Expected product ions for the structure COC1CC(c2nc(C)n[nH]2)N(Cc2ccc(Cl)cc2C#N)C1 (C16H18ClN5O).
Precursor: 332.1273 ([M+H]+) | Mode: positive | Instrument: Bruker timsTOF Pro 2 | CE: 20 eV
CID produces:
+++ [above 30% of base peak]: m/z 249.079 [C13H14ClN2O+],332.127 [C16H19ClN5O+]
++ [5-30%]: m/z 217.053 [C12H10ClN2+],223.064 [C11H12ClN2O+],300.102 [C15H15ClN5+]
+ [below 5%]: m/z 134.072 [C7H8N3+],191.038 [C10H8ClN2+]
